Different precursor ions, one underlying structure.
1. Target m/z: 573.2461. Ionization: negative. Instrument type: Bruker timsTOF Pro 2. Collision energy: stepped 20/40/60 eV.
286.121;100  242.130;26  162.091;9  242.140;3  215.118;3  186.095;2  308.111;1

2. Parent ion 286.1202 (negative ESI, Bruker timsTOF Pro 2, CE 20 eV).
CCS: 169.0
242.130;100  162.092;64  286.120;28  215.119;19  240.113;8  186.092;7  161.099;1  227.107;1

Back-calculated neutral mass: 287.1267 from 573.2461 as [2M-H]-; 287.1275 from 286.1202 as [M-H]-.
- Top-ranked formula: C15H17N3O3
- Main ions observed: from the [M-H]- precursor, 242.130 C14H16N3O-; 240.113 C14H14N3O-; 162.092 C10H12NO-
- Any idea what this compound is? 2-{4-[3-(propan-2-yl)benzamido]-1H-pyrazol-1-yl}acetic acid
- Tentative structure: CC(C)c1cccc(C(=O)Nc2cnn(CC(=O)O)c2)c1
